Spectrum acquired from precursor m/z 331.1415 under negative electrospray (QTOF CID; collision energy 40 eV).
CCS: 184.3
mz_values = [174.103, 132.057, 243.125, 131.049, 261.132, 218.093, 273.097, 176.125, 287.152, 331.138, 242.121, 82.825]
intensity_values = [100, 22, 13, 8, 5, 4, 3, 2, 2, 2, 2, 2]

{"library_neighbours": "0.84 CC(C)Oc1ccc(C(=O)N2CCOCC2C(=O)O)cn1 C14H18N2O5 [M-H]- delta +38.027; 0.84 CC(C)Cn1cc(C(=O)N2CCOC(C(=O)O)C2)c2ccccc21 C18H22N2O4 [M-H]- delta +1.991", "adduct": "[M-H]-", "candidate_formulas": "C16H20N4O4 (+1.0 ppm), C10H26Cl2N6O2 (-2.0 ppm), C13H27ClF2N2OS (-3.9 ppm); 50 CHNOPSFCl formulas within 10 ppm", "formula": "C16H20N4O4", "precursor_ion": "C16H19N4O4-", "fragments": "261.132 C13H17N4O2-, 174.103 C10H12N3-, 132.057 C7H6N3-", "groups": "carboxylic acid; amide; pyridine; morpholine; pyrazole", "smiles": "Cc1nc2c(cnn2C(C)C)cc1C(=O)N1CCOC(C(=O)O)C1", "name": "4-[6-methyl-1-(propan-2-yl)-1H-pyrazolo[3,4-b]pyridine-5-carbonyl]morpholine-2-carboxylic acid"}
